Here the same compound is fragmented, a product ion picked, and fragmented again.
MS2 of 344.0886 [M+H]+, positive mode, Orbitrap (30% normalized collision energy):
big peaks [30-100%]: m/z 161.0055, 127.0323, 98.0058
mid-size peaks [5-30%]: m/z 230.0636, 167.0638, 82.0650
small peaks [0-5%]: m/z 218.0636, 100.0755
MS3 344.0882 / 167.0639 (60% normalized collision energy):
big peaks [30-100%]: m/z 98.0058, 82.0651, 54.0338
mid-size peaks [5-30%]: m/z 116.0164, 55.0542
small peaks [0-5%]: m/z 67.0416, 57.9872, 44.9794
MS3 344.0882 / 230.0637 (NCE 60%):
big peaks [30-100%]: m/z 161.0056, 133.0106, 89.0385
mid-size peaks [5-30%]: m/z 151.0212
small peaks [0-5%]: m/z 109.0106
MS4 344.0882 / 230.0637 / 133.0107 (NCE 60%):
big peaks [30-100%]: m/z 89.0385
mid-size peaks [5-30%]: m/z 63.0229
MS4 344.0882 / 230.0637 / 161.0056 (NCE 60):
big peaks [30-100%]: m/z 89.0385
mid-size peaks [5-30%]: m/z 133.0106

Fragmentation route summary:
C17H18N3OS2+, minus C9H7NOS gives C8H11N2S+
C17H18N3OS2+, minus C4H6N2S gives C13H12NOS+, minus C5H7NO gives C8H5S+
C17H18N3OS2+, minus C4H6N2S gives C13H12NOS+, minus C4H7N gives C9H5OS+
formula	C17H17N3OS2
smiles	O=C(NCC1CCN1Cc1nccs1)c1csc2ccccc12
